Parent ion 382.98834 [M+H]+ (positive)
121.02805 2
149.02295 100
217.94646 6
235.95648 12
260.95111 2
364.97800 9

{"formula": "C14H11IN2O3", "fragments": "364.97800 C14H10IN2O2+, 217.94646 C6H5IN+, 149.02295 C8H5O3+", "smiles": "Cc1nc(NC(=O)c2ccc3c(c2)OCO3)ccc1I", "instrument": "Orbitrap ID-X", "collision_energy": "NCE 45%"}
